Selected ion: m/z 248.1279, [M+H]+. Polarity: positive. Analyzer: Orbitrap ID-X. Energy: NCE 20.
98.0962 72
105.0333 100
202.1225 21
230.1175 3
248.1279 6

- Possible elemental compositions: C14H17NO3 (-0.9 ppm), C9H18ClN5O (+2.6 ppm), C8H18N5O2P (+3.3 ppm), C7H17N7OS (-3.7 ppm); 6 CHNOPSFCl formulas within 5 ppm
- Determine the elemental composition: C14H17NO3
- Compound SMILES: CC1(C(=O)O)CCCCN1C(=O)c1ccccc1
